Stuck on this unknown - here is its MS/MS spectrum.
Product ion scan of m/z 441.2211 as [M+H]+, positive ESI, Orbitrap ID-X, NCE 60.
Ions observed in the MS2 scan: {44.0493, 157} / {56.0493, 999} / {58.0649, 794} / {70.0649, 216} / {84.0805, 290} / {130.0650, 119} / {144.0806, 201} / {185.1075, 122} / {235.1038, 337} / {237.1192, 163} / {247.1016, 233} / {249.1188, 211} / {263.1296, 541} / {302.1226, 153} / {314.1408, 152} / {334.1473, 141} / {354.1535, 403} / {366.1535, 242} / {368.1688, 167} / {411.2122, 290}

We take [M+H]+, so the intact neutral weighs 441.2211 - 1.0073 = 440.2138 Da.
Accurate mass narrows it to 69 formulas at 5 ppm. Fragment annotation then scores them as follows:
C23H26F2N6O +0.5 ppm, 96%
C12H31F3N8O4S -0.6 ppm, 93%
C14H29FN8O7 -1.1 ppm, 93%
Result: C23H26F2N6O (+0.5 ppm, RDBE 13). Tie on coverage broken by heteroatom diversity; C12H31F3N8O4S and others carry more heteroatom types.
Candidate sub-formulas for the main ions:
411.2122 C22H25F2N6+, loss of formaldehyde (CH2O)
366.1535 C20H18F2N5+, loss of C3H9NO
354.1535 C19H18F2N5+, loss of C4H9NO
263.1296 C16H15N4+, loss of C7H12F2N2O
235.1038 C13H13F2N2+, loss of C10H14N4O
84.0805 C5H10N+, loss of C18H17F2N5O; tetrahydropyridinium (piperidine type)
70.0649 C4H8N+, loss of C19H19F2N5O; pyrrolinium (proline/pyrrolidine immonium)
58.0649 C3H8N+, loss of C20H19F2N5O
56.0493 C3H6N+, loss of C20H21F2N5O
Fragment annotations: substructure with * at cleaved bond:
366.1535 *CCC(CC*)c1cc(Nc2cc(C#N)ccn2)nc(N2CCC(F)(F)C2)c1
84.0805 *C1CCN(*)CC1
Formula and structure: C23H26F2N6O; N#Cc1ccnc(Nc2cc(C3CCN(C4COC4)CC3)cc(N3CCC(F)(F)C3)n2)c1
Name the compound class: Organic nitrogen compounds > Organonitrogen compounds > Amines
